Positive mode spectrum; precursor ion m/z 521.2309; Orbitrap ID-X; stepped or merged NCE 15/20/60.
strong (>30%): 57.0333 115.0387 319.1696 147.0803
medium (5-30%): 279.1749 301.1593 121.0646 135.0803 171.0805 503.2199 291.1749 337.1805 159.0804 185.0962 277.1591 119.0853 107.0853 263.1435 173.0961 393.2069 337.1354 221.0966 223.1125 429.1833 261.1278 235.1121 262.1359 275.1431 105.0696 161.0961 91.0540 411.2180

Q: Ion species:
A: [M+H]+
Q: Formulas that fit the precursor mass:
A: C18H39F2N6O3PS2 (+1.1 ppm), C28H37ClO7 (+1.6 ppm), C26H33F5O5 (-2.3 ppm); 175 CHNOPSFCl formulas within 5 ppm
Q: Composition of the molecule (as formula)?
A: C28H37ClO7
Q: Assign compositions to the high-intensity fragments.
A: 147.0803 C10H11O+, 135.0803 C9H11O+, 121.0646 C8H9O+, 115.0387 C5H7O3+, 57.0333 C3H5O+
Q: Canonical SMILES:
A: CCC(=O)OCC(=O)C1(OC(=O)CC)C(C)CC2C3CCC4=CC(=O)C=CC4(C)C3(Cl)C(O)CC21C
Q: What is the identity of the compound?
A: Beclomethasone dipropionate
